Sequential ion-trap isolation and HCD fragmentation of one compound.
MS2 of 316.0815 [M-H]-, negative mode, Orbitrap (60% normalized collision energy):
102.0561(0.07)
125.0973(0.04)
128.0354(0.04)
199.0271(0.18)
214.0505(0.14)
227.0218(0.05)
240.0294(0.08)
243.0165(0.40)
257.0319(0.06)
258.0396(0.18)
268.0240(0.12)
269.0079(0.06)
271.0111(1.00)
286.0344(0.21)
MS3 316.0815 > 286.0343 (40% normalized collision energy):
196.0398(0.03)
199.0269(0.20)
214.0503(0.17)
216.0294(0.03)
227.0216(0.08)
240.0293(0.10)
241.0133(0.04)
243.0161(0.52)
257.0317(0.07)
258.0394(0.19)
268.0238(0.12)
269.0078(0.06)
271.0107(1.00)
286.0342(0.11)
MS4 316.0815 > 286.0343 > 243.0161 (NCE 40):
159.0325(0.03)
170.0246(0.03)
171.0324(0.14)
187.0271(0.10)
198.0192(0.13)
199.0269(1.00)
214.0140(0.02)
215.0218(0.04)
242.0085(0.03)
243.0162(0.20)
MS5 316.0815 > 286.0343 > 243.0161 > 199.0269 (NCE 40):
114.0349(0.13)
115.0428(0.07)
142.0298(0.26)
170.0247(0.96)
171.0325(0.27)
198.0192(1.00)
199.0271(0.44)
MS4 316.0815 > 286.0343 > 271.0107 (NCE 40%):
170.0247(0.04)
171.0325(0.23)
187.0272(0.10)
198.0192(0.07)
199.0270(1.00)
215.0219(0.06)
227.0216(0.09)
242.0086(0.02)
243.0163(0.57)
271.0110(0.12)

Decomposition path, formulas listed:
C16H14NO6- -(C2H6)-> C14H8NO6- -(C2H3O)-> C12H5NO5- -(CO2)-> C11H5NO3-
C16H14NO6- -(C2H6)-> C14H8NO6- -(CH3)-> C13H5NO6-
Question: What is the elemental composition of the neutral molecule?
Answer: C16H15NO6
Question: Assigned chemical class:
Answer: Quinolines and derivatives / Benzoquinolines
Question: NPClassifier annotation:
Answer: Alkaloids; Anthranilic acid alkaloids
Question: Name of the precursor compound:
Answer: buxifoliadine-H
Question: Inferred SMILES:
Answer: COc1c(O)ccc2c(=O)c3c(O)cc(O)c(OC)c3n(C)c12
